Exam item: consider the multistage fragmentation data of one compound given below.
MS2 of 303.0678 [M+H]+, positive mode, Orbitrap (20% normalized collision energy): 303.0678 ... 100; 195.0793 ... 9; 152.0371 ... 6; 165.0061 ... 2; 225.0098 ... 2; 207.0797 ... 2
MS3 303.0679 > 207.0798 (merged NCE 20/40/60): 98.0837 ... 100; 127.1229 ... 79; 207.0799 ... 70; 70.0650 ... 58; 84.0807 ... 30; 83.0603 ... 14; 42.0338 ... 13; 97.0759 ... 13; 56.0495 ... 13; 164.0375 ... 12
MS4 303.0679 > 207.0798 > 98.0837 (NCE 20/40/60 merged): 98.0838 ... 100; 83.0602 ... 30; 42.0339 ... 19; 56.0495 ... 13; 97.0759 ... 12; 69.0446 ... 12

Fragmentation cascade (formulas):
C8H19N2O6S2+ -(CH4O3S)-> C7H15N2O3S+ -(C2H5O3S)-> C5H10N2+
FORMULA	C8H18N2O6S2
CLASS	Diazinanes / Piperazines
SMILES	O=S(=O)(O)CCN1CCN(CCS(=O)(=O)O)CC1
NAME	PIPES
